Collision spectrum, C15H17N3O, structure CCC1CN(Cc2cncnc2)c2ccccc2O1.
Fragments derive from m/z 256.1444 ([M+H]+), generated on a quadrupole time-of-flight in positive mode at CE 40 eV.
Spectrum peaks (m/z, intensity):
213.1155 100
239.1182 45 C15H15N2O+
229.1332 36
227.1176 31 C14H15N2O+
120.0446 23 C7H6NO+
159.0684 21 C10H9NO+
175.0865 16
185.0716 15 C11H9N2O+
133.0524 15 C8H7NO+
158.0597 14 C10H8NO+
160.0768 13 C10H10NO+
173.0712 13
